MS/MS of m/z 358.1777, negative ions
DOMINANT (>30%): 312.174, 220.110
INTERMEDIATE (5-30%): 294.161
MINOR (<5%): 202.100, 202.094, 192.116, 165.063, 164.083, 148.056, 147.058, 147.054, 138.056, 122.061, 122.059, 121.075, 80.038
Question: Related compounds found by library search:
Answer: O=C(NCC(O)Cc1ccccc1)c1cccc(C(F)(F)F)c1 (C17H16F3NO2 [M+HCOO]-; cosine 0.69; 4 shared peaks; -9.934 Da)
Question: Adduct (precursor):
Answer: [M+HCOO]-
Question: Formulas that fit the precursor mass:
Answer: C9H25FN7O2P (+1.1 ppm), C18H23N3O2 (+1.5 ppm), C12H29Cl2N5 (-1.6 ppm), C8H24FN9OS (-4.3 ppm), C13H23F4N3O (+5.7 ppm); 25 CHNOPSFCl formulas within 10 ppm
Question: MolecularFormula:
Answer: C18H23N3O2
Question: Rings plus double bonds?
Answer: 9
Question: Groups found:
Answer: amide; alcohol; benzene ring; imidazole
Question: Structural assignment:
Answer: CC(NC(=O)C1CCn2ccnc2C1)C(O)Cc1ccccc1
Question: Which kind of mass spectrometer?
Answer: Bruker timsTOF Pro 2
Question: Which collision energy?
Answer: stepped 20/40/60 eV
Question: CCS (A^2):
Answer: 191.3
